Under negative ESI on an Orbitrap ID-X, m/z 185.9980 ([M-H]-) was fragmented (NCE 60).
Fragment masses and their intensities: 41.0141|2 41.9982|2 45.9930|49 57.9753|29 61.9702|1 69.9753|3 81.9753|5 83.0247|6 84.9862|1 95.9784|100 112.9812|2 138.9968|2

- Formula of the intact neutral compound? C5H5N3O3S
- What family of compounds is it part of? N-arylamides
- Give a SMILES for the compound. CC(=O)Nc1ncc([N+](=O)[O-])s1
- What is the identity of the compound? Nithiamide
